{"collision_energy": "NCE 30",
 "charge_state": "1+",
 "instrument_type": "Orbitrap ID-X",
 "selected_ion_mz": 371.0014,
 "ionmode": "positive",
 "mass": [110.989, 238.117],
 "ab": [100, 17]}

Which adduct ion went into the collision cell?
[M+H]+
Calc. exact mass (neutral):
369.9946
Molecular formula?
C15H12Cl2N2O3S
Annotate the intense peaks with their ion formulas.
110.989 C5H3OS+
Enter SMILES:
O=C(NCC1CN(c2ccc(Cl)c(Cl)c2)C(=O)O1)c1cccs1
